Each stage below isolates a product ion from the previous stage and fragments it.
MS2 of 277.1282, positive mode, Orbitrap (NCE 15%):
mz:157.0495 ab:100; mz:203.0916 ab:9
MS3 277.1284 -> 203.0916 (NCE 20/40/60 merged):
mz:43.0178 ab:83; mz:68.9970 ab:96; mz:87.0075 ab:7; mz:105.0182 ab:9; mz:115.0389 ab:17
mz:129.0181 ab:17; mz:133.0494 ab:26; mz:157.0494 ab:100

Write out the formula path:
C12H21O7+ -(C3H6O2)-> C9H15O5+
ADDUCT	[M+H]+
FORMULA	C12H20O7
SMILES	CCOC(=O)CC(O)(CC(=O)OCC)C(=O)OCC
NAME	Triethyl
